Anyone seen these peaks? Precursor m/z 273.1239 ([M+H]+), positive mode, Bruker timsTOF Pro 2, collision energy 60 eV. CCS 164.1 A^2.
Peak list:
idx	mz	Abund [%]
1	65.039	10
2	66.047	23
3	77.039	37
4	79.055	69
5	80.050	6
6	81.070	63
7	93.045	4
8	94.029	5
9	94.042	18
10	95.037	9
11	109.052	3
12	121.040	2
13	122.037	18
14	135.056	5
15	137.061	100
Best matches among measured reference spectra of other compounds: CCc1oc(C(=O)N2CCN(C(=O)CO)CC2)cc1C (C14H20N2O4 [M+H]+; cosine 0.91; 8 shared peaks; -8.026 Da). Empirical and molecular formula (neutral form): C15H16N2O3. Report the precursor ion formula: C15H17N2O3+. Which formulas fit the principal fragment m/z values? 137.061 C8H9O2+, 81.070 C6H9+, 79.055 C6H7+, 77.039 C6H5+, 66.047 C5H6+. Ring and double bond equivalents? 9. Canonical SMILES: Cc1cc(C(=O)N2CCOc3ncccc32)oc1CC.
